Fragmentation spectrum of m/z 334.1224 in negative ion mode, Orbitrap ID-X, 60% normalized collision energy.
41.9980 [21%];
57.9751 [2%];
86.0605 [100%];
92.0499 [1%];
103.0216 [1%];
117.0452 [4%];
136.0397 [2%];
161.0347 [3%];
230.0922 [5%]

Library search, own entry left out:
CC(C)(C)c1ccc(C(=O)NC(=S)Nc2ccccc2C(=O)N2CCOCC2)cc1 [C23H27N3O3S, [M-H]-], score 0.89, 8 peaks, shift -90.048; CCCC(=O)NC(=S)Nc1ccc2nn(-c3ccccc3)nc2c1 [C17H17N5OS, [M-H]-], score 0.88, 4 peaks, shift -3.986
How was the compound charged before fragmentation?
[M-H]-
Mass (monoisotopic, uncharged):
335.1304
From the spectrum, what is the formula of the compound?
C16H21N3O3S
Best-matching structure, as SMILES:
C(C)(C)C(=O)NC(=S)Nc1ccccc1C(=O)N1CCOCC1
